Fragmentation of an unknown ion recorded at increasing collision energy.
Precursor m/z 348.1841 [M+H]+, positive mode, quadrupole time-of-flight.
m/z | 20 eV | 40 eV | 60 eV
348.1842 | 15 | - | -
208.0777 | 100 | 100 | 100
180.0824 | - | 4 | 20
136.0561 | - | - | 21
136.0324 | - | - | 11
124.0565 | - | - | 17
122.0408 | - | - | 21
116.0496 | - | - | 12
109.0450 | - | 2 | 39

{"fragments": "208.0777 C11H11FNO2+, 180.0824 C10H11FNO+, 136.0561 C8H7FN+, 124.0565 C7H7FN+, 122.0408 C7H5FN+, 116.0496 C8H6N+, 109.0450 C7H6F+", "formula": "C17H22FN5O2", "smiles": "CC(C)n1ncnc1CNC(=O)c1ccc(N2CCOCC2)c(F)c1"}
